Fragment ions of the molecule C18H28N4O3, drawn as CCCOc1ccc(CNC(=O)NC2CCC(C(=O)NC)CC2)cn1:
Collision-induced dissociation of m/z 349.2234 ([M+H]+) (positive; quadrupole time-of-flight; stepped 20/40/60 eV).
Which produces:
108.0453/999 <C6H6NO+>, 167.1186/700 <C9H15N2O+>, 150.0919/684 <C9H12NO+>, 183.1135/584 <C9H15N2O2+>, 140.1080/584 <C8H14NO+>, 126.0925/410 <C7H12NO+>, 125.0719/289 <C6H9N2O+>, 157.1341/226 <C8H17N2O+>, 349.2238/224 <C18H29N4O3+>, 83.0869/150 <C6H11+>, 151.0510/148 <C7H7N2O2+>, 80.0506/85 <C5H6N+>, 81.0709/61 <C6H9+>, 133.0403/45 <C7H5N2O+>, 96.0456/32 <C5H6NO+>, 193.0983/25 <C10H13N2O2+>, 107.0612/21 <C6H7N2+>
